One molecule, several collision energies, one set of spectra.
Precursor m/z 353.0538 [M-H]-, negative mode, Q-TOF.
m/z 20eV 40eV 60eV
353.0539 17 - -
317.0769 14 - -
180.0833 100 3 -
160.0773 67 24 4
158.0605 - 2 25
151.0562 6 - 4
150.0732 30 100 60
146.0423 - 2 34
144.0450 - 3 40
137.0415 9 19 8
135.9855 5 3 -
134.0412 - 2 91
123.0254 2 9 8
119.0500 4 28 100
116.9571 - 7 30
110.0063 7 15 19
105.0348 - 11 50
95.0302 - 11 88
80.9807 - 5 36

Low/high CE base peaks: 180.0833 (C10H11FNO-) / 119.0500 (C8H7O-).
1. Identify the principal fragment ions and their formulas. 317.0769 C16H14FN2O2S-; 180.0833 C10H11FNO-; 160.0773 C10H10NO-; 158.0605 C10H8NO-; 150.0732 C9H9FN-; 144.0450 C9H6NO-; 137.0415 C8H6FO-; 134.0412 C8H5FN-
2. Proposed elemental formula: C16H16ClFN2O2S
3. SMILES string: c1cc(F)ccc1C1CN(C(=O)NCc2ccc(Cl)s2)CCO1
